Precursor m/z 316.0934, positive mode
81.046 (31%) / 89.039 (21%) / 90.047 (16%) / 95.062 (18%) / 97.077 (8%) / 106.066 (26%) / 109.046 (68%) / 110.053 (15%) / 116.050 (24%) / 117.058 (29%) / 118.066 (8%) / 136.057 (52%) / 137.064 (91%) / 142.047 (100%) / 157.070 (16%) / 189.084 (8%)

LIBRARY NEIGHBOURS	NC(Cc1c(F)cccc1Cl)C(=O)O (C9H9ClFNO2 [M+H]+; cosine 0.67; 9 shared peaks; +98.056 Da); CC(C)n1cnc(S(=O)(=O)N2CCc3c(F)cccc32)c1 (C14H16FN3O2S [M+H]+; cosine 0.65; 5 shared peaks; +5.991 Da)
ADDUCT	[M+H]+
NEUTRAL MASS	315.0853
FORMULA	C13H15F2N3O2S
RDBE	7
SMILES	Cc1cnn(C)c1S(=O)(=O)Nc1cccc(C(C)(F)F)c1
INSTRUMENT	Bruker timsTOF Pro 2
COLLISION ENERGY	60 eV
CCS	163.0
